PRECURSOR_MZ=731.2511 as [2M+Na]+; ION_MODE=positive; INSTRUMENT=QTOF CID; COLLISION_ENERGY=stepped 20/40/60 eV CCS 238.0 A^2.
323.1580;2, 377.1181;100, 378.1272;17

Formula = C16H17F3N4O2
